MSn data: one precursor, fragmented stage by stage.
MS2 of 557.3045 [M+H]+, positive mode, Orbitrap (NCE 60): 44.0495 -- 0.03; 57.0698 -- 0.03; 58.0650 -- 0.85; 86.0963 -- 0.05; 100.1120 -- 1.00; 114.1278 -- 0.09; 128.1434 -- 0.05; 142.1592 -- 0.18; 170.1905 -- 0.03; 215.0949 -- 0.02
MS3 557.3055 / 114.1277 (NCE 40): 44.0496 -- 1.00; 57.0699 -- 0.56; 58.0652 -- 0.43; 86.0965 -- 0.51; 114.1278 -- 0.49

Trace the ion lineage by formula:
C31H45N2O5S+, minus C24H29NO5S gives C7H16N+
FORMULA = C31H44N2O5S
NAME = Dronedarone
SMILES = CCCCc1oc2ccc(NS(C)(=O)=O)cc2c1C(=O)c1ccc(OCCCN(CCCC)CCCC)cc1
